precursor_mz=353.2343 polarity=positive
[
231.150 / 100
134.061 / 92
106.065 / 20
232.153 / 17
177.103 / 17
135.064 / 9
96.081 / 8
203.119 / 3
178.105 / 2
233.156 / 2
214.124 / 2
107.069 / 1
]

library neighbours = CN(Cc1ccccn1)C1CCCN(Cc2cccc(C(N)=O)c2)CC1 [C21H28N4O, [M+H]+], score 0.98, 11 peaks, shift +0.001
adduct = [M+H]+
neutral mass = 352.2263
formula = C21H28N4O
fragments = 231.150 C14H19N2O+; 134.061 C8H8NO+; 106.065 C7H8N+
groups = amide; tertiary amine; benzene ring; pyridine
smiles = CN(Cc1ccccn1)C1CCCN(Cc2ccc(C(N)=O)cc2)CC1
instrument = Bruker timsTOF Pro 2
collision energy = 40 eV
ccs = 184.8
